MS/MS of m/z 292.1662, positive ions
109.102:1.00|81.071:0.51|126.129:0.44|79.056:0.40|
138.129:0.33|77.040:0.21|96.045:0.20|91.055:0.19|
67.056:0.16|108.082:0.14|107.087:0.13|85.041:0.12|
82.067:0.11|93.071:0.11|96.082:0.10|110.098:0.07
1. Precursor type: [M+H]+
2. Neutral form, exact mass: 291.1583
3. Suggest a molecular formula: C15H21N3O3
4. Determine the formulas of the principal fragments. 126.129 C8H16N+, 109.102 C8H13+, 81.071 C6H9+
5. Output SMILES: CCC1CCC2(CC1)NC(=O)N(Cc1cc(C)on1)C2=O
6. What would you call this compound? 8-ethyl-3-[(5-methyl-1,2-oxazol-3-yl)methyl]-1,3-diazaspiro[4.5]decane-2,4-dione
7. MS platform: Bruker timsTOF Pro 2
8. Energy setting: 60 eV
9. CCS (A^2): 170.4
